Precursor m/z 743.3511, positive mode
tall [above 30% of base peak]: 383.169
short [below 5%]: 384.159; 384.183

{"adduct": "[2M+Na]+", "neutral_mass": "360.1798", "formula": "C18H24N4O4", "fragments": "383.169 C18H24N4NaO4+", "instrument": "Bruker timsTOF Pro 2", "collision_energy": "20/40/60 eV combined", "ccs": "280.4"}
